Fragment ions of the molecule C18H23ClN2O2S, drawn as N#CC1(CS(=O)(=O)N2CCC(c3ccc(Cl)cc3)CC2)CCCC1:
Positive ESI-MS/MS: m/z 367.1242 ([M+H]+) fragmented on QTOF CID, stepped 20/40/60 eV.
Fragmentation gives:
367.1248 / 999 <C18H24ClN2O2S+>, 194.0739 / 726 <C11H13ClN+>, 303.1632 / 278, 196.0878 / 185 <C11H15ClN+>, 208.0895 / 171, 81.0708 / 162 <C6H9+>, 108.0815 / 97 <C7H10N+>, 83.0740 / 83 <C5H9N+>
